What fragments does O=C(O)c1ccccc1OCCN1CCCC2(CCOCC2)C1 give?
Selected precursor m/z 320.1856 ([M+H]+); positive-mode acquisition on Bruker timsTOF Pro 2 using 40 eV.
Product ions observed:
> 30 % at m/z 182.1549 [C11H20NO+].
5–30 % at m/z 72.0813 [C4H10N+] 79.0546 [C6H7+] 93.0707 [C7H9+] 95.0863 [C7H11+] 123.0814 [C8H11O+].
≤ 5 % at m/z 67.0547 [C5H7+] 81.0700 [C6H9+] 91.0549 [C7H7+] 138.1282 [C9H16N+] 302.1751 [C18H24NO3+] 320.1853 [C18H26NO4+].
